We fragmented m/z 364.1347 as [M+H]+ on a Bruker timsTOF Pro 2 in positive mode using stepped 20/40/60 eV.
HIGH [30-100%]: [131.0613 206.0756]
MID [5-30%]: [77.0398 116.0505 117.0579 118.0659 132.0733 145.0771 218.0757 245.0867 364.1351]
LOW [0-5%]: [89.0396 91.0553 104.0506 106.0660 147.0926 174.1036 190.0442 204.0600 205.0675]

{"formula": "C18H17N7S", "rdbe": "14", "groups": "thioether; benzene ring", "name": "5-({[4-methyl-5-(2-methylphenyl)-4H-1,2,4-triazol-3-yl]sulfanyl}methyl)-1-phenyl-1H-1,2,3,4-tetrazole", "smiles": "Cc1ccccc1-c1nnc(SCc2nnnn2-c2ccccc2)n1C"}
